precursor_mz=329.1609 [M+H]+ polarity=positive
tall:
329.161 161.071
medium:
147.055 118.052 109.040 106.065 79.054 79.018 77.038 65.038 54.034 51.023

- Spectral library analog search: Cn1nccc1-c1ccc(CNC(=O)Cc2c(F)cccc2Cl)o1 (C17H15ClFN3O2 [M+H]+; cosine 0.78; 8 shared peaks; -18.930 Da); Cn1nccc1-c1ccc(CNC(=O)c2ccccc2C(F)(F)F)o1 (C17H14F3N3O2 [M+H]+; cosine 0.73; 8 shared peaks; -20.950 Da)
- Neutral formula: C17H20N4O3
- Please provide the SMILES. Cc1noc(C)c1CCC(=O)NCc1ccc(-c2ccnn2C)o1
- Instrument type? Orbitrap ID-X, MSn scans merged into one pseudo-MS2
- Collision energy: merged NCE 20/30/40/60
